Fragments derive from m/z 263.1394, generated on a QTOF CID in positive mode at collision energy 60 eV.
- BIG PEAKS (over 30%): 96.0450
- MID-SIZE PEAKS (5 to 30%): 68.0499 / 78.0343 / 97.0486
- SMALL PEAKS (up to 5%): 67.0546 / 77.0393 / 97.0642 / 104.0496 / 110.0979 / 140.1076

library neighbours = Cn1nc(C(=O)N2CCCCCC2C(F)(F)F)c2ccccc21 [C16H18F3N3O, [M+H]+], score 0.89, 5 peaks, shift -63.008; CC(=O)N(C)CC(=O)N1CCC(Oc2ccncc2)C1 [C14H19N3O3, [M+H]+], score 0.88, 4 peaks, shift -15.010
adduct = [M+H]+
formula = C14H18N2O3
smiles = CC(Oc1cccnc1)C(=O)N1CC2(CCOC2)C1
name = 1-{6-oxa-2-azaspiro[3.4]octan-2-yl}-2-(pyridin-3-yloxy)propan-1-one
